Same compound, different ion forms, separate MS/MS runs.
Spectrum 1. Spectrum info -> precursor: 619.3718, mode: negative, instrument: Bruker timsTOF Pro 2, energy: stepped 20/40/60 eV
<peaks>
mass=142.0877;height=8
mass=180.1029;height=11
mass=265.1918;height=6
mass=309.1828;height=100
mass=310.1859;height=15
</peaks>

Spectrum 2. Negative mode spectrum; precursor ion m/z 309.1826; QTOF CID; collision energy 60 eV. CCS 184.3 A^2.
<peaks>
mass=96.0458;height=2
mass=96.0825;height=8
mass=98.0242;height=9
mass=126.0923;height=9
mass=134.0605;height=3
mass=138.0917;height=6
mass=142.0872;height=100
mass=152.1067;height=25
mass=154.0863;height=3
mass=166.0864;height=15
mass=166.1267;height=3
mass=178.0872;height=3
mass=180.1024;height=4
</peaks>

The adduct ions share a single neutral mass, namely 310.1895 from 619.3718 as [2M-H]-, 310.1899 from 309.1826 as [M-H]-.
Formula: C16H26N2O4
Fragments: from the [2M-H]- precursor, 309.1828 C16H25N2O4-, 265.1918 C15H25N2O2-, 180.1029 C10H14NO2-, 142.0877 C7H12NO2-
Smiles: CC(C)CN1CC(C(=O)NC2(C(=O)O)CCCCC2)CC1=O
Name: 1-[1-(2-methylpropyl)-5-oxopyrrolidine-3-amido]cyclohexane-1-carboxylic acid
